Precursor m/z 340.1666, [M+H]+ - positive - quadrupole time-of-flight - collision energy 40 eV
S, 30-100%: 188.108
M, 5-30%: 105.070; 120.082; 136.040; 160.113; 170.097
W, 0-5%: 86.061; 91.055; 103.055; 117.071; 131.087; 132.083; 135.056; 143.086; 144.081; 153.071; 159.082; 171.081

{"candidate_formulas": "C19H21N3O3 (+3.0 ppm), C13H23F2N3O5 (-3.7 ppm), C9H19F2N9O3 (+4.2 ppm), C13H22N7O2P (+6.1 ppm), C16H25N3O3S (-6.9 ppm); 43 CHNOPSFCl formulas within 10 ppm", "formula": "C19H21N3O3", "precursor_ion": "C19H22N3O3+", "fragments": "188.108 C12H14NO+; 170.097 C12H12N+; 160.113 C11H14N+; 136.040 C7H6NO2+; 120.082 C8H10N+", "groups": "amide, lactam, benzene ring, pyridine", "smiles": "Cc1ccc(C(=O)NC(CN2CCCC2=O)c2ccccc2)c(=O)[nH]1"}
